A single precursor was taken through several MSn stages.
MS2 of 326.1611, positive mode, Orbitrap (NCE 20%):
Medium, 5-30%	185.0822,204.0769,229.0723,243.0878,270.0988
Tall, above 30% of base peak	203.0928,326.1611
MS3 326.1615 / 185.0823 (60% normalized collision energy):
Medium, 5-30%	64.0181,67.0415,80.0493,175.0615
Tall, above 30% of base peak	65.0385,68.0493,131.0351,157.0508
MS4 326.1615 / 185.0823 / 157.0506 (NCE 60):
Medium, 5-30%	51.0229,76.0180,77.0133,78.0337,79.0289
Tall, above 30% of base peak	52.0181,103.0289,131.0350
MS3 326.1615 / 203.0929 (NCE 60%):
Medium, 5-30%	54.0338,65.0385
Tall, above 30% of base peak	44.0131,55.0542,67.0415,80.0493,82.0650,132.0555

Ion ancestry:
C17H20N5O2+, minus C7H11NO2 gives C10H9N4+, minus C2H4 gives C8H5N4+
C17H20N5O2+, minus C7H9NO gives C10H11N4O+
Adduct: [M+H]+
Formula: C17H19N5O2
Smiles: n1c(C(=O)Nc2cc(C(C)(C)C)no2)ccc2nc(C3CC3)cn12
